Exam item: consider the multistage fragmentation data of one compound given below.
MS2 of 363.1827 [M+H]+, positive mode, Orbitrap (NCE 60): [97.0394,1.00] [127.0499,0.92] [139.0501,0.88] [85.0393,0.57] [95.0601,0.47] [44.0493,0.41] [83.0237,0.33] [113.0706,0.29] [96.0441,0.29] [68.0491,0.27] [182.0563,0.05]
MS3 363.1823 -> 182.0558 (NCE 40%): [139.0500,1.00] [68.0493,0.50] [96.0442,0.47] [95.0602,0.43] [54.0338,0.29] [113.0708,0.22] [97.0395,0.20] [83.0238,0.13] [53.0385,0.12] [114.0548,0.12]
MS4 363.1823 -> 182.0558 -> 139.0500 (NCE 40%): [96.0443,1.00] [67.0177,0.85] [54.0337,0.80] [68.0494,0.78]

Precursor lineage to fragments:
C18H24FN4O3+ -(C11H16FN)-> C7H8N3O3+ -(CHNO)-> C6H7N2O2+
Formula: C18H23FN4O3
Smiles: CCc1ccc(NC(=O)N2CCC3(C2)NC(=O)N(C(C)C)C3=O)cc1F
